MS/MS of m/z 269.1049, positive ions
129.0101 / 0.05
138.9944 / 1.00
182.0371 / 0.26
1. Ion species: [M+H]+
2. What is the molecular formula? C13H17ClN2O2
3. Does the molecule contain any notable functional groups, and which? amide; tertiary amine; benzene ring; morpholine; aryl chloride
4. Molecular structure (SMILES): O=C(NCCN1CCOCC1)c1ccc(Cl)cc1
5. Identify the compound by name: moclobemide
6. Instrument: Orbitrap ID-X
7. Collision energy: NCE 60
